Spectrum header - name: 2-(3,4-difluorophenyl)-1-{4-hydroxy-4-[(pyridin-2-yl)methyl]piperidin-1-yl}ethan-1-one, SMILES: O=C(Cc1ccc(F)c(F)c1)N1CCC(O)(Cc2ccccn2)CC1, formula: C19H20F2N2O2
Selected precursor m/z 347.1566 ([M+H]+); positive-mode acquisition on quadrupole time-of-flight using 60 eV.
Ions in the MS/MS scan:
143.0740 / 100; 127.0363 / 85 [C7H5F2+]; 130.0660 / 79; 117.0583 / 74; 158.0971 / 71
131.0736 / 70; 93.0582 / 52; 146.0973 / 40; 144.0813 / 37 [C10H10N+]; 142.0660 / 25
156.0820 / 18; 92.0505 / 9; 82.0663 / 8 [C5H8N+]; 101.0205 / 5; 107.0297 / 3 [C7H4F+]
141.0580 / 3
Ion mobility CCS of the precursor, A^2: 173.3
